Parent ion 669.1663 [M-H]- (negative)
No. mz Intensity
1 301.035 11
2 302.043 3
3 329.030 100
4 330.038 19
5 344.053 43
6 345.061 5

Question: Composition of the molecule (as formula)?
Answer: C29H34O18
Question: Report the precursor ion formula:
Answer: C29H33O18-
Question: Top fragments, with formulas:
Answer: 344.053 C17H12O8-, 330.038 C16H10O8-, 329.030 C16H9O8-
Question: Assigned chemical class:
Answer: Phenylpropanoids and polyketides > Flavonoids
Question: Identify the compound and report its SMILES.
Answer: OC1C(OC2C(Oc3c(-c4ccc(O)c(OC)c4)oc4c(OC)c(O)cc(O)c4c3=O)OC(CO)C(O)C2O)OC(CO)C(O)C1O
Question: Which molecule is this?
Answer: Limocitrin 3-O-sophoroside
Question: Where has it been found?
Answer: Paeonia tenuifolia
Question: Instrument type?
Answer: Orbitrap ID-X
Question: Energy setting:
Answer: 45% (normalized)
